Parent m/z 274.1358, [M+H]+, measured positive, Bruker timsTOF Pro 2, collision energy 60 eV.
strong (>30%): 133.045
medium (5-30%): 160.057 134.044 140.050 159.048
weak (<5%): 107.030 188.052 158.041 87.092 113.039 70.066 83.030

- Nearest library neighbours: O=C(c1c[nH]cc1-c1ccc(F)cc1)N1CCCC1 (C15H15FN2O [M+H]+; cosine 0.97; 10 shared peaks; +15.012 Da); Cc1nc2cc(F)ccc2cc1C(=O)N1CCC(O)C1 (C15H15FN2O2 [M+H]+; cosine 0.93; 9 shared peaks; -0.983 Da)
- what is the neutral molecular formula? C15H16FN3O
- Peak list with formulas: 188.052 C11H7FNO+; 160.057 C10H7FN+; 159.048 C10H6FN+; 140.050 C10H6N+
- SMILES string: NC1CCN(C(=O)c2c[nH]cc2-c2ccc(F)cc2)C1
